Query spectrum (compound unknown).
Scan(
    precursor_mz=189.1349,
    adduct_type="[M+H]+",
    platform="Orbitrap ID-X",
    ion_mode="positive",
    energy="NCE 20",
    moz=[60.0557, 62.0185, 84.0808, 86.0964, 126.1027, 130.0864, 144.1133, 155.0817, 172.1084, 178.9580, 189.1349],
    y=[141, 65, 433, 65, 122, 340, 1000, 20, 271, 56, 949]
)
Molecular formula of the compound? C7H16N4O2
Proposed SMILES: NC(N)=NCCCCC(N)C(=O)O
Give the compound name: L-Homoarginine
